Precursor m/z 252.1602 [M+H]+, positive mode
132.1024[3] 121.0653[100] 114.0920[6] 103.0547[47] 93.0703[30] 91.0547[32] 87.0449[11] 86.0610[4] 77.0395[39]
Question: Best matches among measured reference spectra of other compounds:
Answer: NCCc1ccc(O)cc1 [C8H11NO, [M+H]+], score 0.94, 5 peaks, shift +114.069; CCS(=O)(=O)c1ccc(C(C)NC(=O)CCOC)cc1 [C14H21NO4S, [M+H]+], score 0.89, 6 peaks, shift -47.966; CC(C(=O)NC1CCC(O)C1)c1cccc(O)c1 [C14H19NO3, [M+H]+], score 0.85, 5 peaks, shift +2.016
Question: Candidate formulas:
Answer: C14H21NO3 (+3.1 ppm), C12H23F2NS (+4.0 ppm), C9H22ClN5O (+6.5 ppm), C8H22N5O2P (+7.2 ppm), C7H18FN7O2 (+9.2 ppm); 8 CHNOPSFCl formulas within 10 ppm
Question: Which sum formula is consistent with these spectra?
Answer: C14H21NO3
Question: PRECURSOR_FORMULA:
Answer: C14H22NO3+
Question: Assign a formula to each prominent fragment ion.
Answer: 121.0653 C8H9O+, 103.0547 C8H7+, 93.0703 C7H9+, 91.0547 C7H7+, 77.0395 C6H5+
Question: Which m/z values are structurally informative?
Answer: 91.0547 = benzyl/tropylium; 77.0395 = phenyl
Question: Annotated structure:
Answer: CCN(CCCC(=O)O)C(C)c1cccc(O)c1
Question: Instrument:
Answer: Bruker timsTOF Pro 2
Question: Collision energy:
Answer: 40 eV
Question: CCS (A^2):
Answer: 155.0
